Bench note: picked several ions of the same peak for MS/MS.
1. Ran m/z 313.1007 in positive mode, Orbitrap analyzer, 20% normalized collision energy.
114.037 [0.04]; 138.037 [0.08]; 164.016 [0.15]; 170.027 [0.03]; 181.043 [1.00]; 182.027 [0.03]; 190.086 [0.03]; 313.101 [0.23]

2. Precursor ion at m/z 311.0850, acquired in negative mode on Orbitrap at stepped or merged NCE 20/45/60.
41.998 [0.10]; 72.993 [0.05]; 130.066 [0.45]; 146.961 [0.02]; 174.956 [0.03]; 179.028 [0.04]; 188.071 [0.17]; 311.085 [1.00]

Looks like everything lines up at 312.0934 from 313.1007 as [M+H]+, 312.0923 from 311.0850 as [M-H]- neutral.
formula	C17H16N2O2S
fragments	from the [M+H]+ precursor, 181.043 C8H9N2OS+, 164.016 C8H6NOS+, 138.037 C7H8NS+
smiles	c1(C)ccc(-c2cc(NC(=O)Cc3ccc(C)cc3)on2)s1
name	2-(4-METHYLPHENYL)-N-[3-(5-METHYLTHIOPHEN-2-YL)-1,2-OXAZOL-5-YL]ACETAMIDE
